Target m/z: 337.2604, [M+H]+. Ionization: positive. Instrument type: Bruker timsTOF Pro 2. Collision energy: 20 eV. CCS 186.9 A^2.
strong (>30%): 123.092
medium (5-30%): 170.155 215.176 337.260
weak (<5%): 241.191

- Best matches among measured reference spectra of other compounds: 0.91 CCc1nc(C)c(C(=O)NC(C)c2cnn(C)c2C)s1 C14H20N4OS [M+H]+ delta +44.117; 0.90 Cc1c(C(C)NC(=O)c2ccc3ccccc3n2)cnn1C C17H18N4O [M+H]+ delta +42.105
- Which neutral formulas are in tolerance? C11H32N10S (-0.3 ppm), C18H32N4O2 (+1.8 ppm), C13H33ClN8 (+4.3 ppm), C17H36O6 (+5.8 ppm), C16H31F3N4 (+9.0 ppm); 13 CHNOPSFCl formulas within 10 ppm
- Determine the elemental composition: C18H32N4O2
- What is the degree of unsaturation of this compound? 5
- What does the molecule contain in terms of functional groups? amide, tertiary amine, morpholine, pyrazole
- Compound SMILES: N1(C(C(=O)NC(C)c2cn(C)nc2C)C(C)C)CC(C)OC(C)C1
